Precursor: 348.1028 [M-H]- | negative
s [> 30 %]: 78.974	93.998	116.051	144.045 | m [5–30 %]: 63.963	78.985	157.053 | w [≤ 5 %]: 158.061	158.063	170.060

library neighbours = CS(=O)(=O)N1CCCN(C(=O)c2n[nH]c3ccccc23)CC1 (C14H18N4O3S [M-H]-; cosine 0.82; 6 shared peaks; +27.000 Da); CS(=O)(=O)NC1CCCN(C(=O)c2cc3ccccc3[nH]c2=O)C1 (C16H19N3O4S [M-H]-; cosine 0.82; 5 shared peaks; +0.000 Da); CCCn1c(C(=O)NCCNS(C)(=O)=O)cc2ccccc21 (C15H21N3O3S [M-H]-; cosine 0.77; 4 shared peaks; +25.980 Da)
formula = C16H19N3O4S
fragments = 116.051 C8H6N-; 93.998 CH4NO2S-; 78.974 HNO2S-
smiles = CS(=O)(=O)NC1CCCN(C(=O)c2cc(O)nc3ccccc23)C1
name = N-[1-(2-hydroxyquinoline-4-carbonyl)piperidin-3-yl]methanesulfonamide
instrument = Bruker timsTOF Pro 2
collision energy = 60 eV
ccs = 176.3
